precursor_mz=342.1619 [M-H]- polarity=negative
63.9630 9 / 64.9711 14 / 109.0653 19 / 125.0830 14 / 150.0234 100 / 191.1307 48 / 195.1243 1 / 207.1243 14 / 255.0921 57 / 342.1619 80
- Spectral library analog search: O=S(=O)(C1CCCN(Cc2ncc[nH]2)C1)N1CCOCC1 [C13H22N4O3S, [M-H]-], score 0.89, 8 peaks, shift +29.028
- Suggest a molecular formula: C14H25N5O3S
- Note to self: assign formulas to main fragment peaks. 255.0921 C10H15N4O2S-; 191.1307 C10H15N4-; 150.0234 C4H8NO3S-; 125.0830 C5H9N4-; 64.9711 HO2S-
- SMILES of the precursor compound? CCc1nc(CN2CCCC(S(=O)(=O)N3CCOCC3)C2)n[nH]1
- Which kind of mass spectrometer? Bruker timsTOF Pro 2
- Energy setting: stepped 20/40/60 eV
- CCS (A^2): 174.4
